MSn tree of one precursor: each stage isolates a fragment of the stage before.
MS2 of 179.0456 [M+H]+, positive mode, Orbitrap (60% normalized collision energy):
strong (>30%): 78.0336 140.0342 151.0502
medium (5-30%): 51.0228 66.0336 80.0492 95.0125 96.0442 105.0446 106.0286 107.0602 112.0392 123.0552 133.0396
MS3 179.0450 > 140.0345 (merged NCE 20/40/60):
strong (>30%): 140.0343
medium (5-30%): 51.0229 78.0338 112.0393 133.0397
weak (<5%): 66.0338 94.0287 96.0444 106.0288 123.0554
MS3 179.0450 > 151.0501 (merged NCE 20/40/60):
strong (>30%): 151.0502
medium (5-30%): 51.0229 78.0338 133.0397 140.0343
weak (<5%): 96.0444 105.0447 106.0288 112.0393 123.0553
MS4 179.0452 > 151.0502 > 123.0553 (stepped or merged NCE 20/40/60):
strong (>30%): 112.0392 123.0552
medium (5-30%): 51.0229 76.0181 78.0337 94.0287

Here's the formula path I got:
C8H7N2O3+ -(C2HN)-> C6H6NO3+
C8H7N2O3+ -(CO)-> C7H7N2O2+ -(CO)-> C6H7N2O+
- What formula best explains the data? C8H6N2O3
- Resolved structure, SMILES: O=C(O)c1ccc2nc(O)cn2c1
